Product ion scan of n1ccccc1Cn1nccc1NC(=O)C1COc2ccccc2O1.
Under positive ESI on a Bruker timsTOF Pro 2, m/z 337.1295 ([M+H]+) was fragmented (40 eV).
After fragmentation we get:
80.050|12; 92.050|83; 96.056|7; 107.050|17; 107.061|33; 117.058|6; 118.062|11; 120.057|15; 131.061|17; 135.045|100; 158.072|58; 172.077|20; 175.098|94; 183.070|11; 184.081|10; 185.083|6; 211.099|30; 226.087|32; 229.109|32; 337.131|10
CCS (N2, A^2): 174.2
